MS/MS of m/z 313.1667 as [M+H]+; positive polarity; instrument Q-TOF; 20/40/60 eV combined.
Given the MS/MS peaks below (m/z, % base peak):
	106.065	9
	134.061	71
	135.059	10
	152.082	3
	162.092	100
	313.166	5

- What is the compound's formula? C17H20N4O2
- What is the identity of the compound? 3-(6-methylpyridin-3-yl)-1-[(2R,3S)-2-(pyridin-4-yl)oxan-3-yl]urea
- SMILES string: Cc1ccc(NC(=O)NC2CCCOC2c2ccncc2)cn1
